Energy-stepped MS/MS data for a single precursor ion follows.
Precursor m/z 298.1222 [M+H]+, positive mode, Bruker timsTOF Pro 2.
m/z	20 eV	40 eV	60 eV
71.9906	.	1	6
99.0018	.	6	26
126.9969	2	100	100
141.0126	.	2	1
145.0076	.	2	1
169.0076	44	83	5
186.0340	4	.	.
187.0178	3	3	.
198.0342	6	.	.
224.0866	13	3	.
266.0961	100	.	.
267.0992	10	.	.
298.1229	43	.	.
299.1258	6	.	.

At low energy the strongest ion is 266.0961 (C12H16N3O2S+), but at high energy 126.9969 (C4H3N2OS+) outgrows it.
1. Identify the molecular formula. C13H19N3O3S
2. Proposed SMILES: COC1CCCN(C(=O)c2csc(NC(C)=O)n2)CC1
